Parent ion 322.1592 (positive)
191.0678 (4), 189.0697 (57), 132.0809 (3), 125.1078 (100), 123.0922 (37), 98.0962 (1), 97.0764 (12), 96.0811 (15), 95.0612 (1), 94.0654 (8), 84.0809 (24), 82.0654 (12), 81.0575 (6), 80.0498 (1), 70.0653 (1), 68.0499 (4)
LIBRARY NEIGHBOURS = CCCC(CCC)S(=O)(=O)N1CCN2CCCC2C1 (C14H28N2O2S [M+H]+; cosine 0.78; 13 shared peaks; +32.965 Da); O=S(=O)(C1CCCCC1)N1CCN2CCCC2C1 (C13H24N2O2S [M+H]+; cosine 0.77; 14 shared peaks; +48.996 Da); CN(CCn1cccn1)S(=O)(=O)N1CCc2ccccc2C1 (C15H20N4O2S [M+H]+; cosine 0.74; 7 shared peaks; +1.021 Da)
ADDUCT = [M+H]+
FORMULA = C16H23N3O2S
PRECURSOR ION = C16H24N3O2S+
FRAGMENTS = 125.1078 C7H13N2+; 123.0922 C7H11N2+; 84.0809 C5H10N+
RDBE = 7
SMILES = O=S(=O)(N1CCc2ccccc2C1)N1CCN2CCCC2C1
INSTRUMENT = Bruker timsTOF Pro 2
COLLISION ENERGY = 40 eV
CCS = 173.8
